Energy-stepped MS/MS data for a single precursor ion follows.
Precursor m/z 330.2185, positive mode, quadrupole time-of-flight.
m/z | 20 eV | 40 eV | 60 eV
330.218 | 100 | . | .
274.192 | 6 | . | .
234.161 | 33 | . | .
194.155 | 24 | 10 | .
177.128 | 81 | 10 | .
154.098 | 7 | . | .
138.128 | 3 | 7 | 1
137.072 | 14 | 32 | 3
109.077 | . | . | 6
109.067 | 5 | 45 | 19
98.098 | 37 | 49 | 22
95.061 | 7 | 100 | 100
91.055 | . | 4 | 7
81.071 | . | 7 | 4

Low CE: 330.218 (C19H28N3O2+) most intense. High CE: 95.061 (C5H7N2+) most intense.
Adduct	[M+H]+
Fragments	234.161 C13H20N3O+; 194.155 C12H20NO+; 177.128 C12H17O+; 137.072 C7H9N2O+; 109.067 C7H9O+; 98.098 C6H12N+; 95.061 C5H7N2+
Formula	C19H27N3O2
Smiles	CCc1ccc(C2CCCCCN2C(=O)CCc2cnn(C)c2)o1
